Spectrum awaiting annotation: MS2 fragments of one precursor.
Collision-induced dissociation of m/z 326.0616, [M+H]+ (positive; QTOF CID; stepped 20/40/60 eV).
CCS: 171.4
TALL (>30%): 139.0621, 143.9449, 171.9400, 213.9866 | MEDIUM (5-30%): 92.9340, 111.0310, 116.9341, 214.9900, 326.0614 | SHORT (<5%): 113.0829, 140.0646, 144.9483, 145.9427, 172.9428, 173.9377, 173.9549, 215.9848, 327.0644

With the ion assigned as [M+H]+, the free molecule has mass 326.0616 - 1.0073 = 325.0543.
Elemental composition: C12H16BrN5O, +1.5 ppm, RDBE 7.
Key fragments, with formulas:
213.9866 C8H9BrNO+, loss of C4H8N4
171.9400 C5H3BrNO+, loss of C7H14N4
143.9449 C4H3BrN+, loss of C8H14N4O
139.0621 C5H7N4O+, loss of C7H10BrN
111.0310 C3H3N4O+, loss of C9H14BrN
Assign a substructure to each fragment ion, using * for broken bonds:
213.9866 *C(=O)c1cc(Br)cn1C(C)C
171.9400 *C(=O)c1cc(Br)cn1*
143.9449 *c1cc(Br)cn1*
139.0621 *C(=O)Nc1nncn1CC
Conclusion: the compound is CCn1cnnc1NC(=O)c1cc(Br)cn1C(C)C, formula C12H16BrN5O.
